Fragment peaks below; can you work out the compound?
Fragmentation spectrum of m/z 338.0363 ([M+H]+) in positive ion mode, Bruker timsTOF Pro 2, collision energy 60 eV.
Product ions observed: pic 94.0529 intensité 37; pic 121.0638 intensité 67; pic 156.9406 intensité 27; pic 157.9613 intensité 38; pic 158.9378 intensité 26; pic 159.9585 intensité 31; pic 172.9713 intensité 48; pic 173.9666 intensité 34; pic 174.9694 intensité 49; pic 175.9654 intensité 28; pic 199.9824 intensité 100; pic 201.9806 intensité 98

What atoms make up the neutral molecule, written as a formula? C11H12BrN7O
In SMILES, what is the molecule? CN(Cc1nnc2n1CCNC2=O)c1ncc(Br)cn1
